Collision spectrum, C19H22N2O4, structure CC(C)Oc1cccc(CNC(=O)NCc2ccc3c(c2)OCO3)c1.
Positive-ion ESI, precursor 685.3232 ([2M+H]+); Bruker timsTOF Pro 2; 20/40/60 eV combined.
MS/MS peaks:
343.166[100] "C19H23N2O4+"
221.128[2] "C12H17N2O2+"
149.096[3] "C10H13O+"
135.044[58] "C8H7O2+"
116.107[6]
98.096[2]
CCS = 256.4
